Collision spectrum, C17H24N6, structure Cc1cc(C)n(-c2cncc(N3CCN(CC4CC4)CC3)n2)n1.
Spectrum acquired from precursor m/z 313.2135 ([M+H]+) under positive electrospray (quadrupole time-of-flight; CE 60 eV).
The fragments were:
major (> 30 %)	109.0766
moderate (5–30 %)	81.0457 / 93.0452 / 95.0609 / 107.0608 / 119.0611 / 120.0566 / 121.0645 / 121.0770 / 122.0717 / 132.0565 / 133.0770 / 134.0720 / 146.0722 / 148.0875 / 173.0842 / 187.0988 / 202.1092 / 216.1256
Ion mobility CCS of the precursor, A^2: 174.1
